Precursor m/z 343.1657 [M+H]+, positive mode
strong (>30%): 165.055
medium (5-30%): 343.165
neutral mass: 342.1580
candidate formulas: C19H22N2O4 (+1.4 ppm), C17H24F2N2OS (+2.0 ppm), C17H19FN6O (-5.9 ppm); 58 CHNOPSFCl formulas within 10 ppm
formula: C19H22N2O4
smiles: COc1cc(CNC2CCCOC2c2ccncc2)cc2c1OCO2
instrument: Bruker timsTOF Pro 2
collision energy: 20 eV
ccs: 185.0
